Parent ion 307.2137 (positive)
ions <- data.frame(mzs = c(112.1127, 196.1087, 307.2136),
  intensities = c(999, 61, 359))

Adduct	[M+H]+
Formula	C16H26N4O2
Fragments	196.1087 C9H14N3O2+, 112.1127 C7H14N+
Rdbe	6
Smiles	c1nc(N(C)C2CCN(C)C(C)C2)nc(C)c1C(=O)OCC
Name	ethyl 2-[(1,2-dimethylpiperidin-4-yl)(methyl)amino]-4-methylpyrimidine-5-carboxylate
Instrument	Bruker timsTOF Pro 2
Collision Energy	20 eV
Ccs	176.3
